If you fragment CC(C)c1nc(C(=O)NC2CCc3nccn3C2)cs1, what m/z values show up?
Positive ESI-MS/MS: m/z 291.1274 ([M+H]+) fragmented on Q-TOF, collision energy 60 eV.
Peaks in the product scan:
78.0341[7] "C5H4N+"
81.0451[31] "C4H5N2+"
82.0541[44] "C4H6N2+"
83.9906[59] "C3H2NS+"
84.9748[7]
95.0608[15] "C5H7N2+"
106.0531[64] "C6H6N2+"
112.0221[14] "C5H6NS+"
113.0300[18] "C5H7NS+"
119.0610[42] "C7H7N2+"
121.0767[74] "C7H9N2+"
126.0381[30] "C6H8NS+"
128.0535[8] "C6H10NS+"
136.0221[4] "C7H6NS+"
154.0333[100] "C7H8NOS+"
164.0826[48] "C8H10N3O+"
